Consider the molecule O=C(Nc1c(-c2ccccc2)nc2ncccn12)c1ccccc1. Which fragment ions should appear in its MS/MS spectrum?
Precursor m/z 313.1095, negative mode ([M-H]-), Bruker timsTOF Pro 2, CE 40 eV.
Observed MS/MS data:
mass_to_charge: [105.033, 145.040, 165.044, 182.074, 192.057, 208.075, 210.064, 235.063, 236.070, 295.098, 313.107]
RelativeIntensity: [5, 2, 18, 4, 16, 41, 6, 100, 2, 87, 53]
label: ["C7H5O-", null, null, null, "C12H6N3-", null, null, "C13H7N4O-", "C13H8N4O-", "C19H11N4-", "C19H13N4O-"]
